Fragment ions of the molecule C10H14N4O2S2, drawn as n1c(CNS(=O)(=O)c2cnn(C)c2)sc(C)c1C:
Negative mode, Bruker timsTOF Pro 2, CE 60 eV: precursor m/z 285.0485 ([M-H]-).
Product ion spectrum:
{"msms": {"78.0356": 0.240, "79.0302": 0.040, "81.0455": 0.308, "81.9757": 1.000, "112.0208": 0.055, "112.0241": 0.022, "181.0595": 0.022}}
Collision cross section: 168.5
